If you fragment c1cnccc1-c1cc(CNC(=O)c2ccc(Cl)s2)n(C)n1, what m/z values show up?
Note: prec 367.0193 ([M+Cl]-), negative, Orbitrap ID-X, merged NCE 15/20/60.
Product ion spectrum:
331.042   999 [C15H12ClN4OS-], 116.957   369 [C4H2ClS-], 80.980   154 [C4HS-], 367.017   67, 54.034   57, 158.072   54 [C9H8N3-], 114.941   32 [C4ClS-]
